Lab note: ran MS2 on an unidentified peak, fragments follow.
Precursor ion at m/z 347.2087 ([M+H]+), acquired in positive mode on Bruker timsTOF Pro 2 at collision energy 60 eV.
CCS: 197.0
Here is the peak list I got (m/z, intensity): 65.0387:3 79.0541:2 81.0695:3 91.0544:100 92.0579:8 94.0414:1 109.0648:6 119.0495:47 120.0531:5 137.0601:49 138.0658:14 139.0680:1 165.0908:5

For [M+H]+ the neutral molecule weighs 347.2087 - 1.0073 = 346.2014.
Candidates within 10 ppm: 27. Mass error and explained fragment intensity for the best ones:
C11H26N10OS +0.7 ppm, 98%
C18H26N4O3 +2.7 ppm, 100%
C12H27N8O2P +5.7 ppm, 100%
C11H23FN10O2 +7.1 ppm, 100%
Tie-break: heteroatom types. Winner C18H26N4O3 (+2.7 ppm, RDBE 8); runner-up C12H27N8O2P needs more element kinds.
Main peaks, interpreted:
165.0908 C10H13O2+, loss of C8H14N4O
137.0601 C8H9O2+, loss of C10H18N4O
119.0495 C8H7O+, loss of C10H20N4O2
109.0648 C7H9O+, loss of C11H18N4O2
91.0544 C7H7+, loss of C11H20N4O3; benzyl/tropylium
Best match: N(C(=O)c1c(C)nn(C)c1N)C(C)c1ccc(OCC)c(OCC)c1 [C18H26N4O3]
